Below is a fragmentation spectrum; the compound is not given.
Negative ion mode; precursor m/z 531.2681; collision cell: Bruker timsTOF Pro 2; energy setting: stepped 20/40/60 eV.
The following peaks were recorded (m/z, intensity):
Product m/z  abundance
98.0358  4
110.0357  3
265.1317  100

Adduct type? [2M-H]-. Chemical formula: C12H18N4O3. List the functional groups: amide. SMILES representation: CC1(C(=O)NCCc2n[nH]c(=O)[nH]2)CC2CCC1O2.
